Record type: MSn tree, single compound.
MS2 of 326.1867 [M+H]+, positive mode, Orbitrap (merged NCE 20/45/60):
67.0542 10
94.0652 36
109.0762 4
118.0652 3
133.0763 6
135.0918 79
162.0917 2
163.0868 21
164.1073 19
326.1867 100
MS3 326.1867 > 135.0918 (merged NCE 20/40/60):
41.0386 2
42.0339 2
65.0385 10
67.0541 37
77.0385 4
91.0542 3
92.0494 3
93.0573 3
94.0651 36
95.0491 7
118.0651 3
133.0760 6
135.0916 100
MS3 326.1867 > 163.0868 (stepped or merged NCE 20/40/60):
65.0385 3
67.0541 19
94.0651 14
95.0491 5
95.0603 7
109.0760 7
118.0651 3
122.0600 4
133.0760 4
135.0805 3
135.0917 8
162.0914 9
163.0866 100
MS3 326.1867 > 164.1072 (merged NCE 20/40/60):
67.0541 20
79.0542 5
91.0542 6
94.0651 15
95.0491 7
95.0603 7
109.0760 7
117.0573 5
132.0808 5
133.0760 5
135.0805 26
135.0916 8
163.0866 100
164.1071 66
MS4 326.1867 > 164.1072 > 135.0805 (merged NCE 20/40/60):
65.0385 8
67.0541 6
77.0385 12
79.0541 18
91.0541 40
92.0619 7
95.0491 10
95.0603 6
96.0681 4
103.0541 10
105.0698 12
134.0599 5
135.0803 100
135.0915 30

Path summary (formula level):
C19H24N3O2+ -(C11H13NO2)-> C8H11N2+
C19H24N3O2+ -(C10H13NO)-> C9H11N2O+
C19H24N3O2+ -(C9H10N2O)-> C10H14NO+ -(CH3N)-> C9H11O+
FORMULA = C19H23N3O2
SMILES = c1c(OC)ccc2c1CCN(C(=O)C1CCc3nc(C)[nH]c3C1)C2
